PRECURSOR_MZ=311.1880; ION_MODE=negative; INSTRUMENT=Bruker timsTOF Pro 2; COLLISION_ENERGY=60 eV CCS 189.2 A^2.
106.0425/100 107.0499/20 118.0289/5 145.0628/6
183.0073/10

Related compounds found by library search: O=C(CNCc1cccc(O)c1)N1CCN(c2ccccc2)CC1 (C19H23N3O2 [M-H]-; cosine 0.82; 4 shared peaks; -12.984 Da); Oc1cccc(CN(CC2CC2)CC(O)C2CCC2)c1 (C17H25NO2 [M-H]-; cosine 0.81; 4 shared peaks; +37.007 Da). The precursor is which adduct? [M-H]-. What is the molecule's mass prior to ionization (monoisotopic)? 312.1950. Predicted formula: C18H24N4O. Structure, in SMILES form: CCc1cc(N2CCC(NCc3cccc(O)c3)CC2)ncn1. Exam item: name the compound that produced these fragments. 3-({[1-(6-ethylpyrimidin-4-yl)piperidin-4-yl]amino}methyl)phenol.
